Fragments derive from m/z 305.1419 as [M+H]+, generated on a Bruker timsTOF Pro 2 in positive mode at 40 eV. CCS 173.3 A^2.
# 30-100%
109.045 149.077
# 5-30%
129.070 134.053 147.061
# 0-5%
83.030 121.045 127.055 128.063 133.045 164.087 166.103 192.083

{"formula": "C15H17FN4O2", "smiles": "Cc1nonc1CNC(=O)N1CCC(c2cccc(F)c2)C1"}
